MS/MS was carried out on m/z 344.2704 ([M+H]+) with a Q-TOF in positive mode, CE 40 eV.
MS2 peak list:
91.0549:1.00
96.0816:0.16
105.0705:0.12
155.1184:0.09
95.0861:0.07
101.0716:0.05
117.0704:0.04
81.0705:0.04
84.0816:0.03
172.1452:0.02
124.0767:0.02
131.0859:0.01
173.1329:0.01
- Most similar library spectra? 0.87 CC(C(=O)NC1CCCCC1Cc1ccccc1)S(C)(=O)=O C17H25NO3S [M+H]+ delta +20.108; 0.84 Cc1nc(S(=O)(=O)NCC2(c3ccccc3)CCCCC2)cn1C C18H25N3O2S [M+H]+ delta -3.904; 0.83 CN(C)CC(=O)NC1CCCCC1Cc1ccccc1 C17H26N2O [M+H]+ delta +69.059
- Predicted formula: C21H33N3O
- Key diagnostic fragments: 91.0549 = benzyl/tropylium; 84.0816 = tetrahydropyridinium (piperidine type)
- Total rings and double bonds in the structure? 7
- Putative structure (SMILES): CNC(=O)CN1CCC(NC(c2ccccc2)C2CCCCC2)CC1
- Name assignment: 2-(4-{[cyclohexyl(phenyl)methyl]amino}piperidin-1-yl)-N-methylacetamide
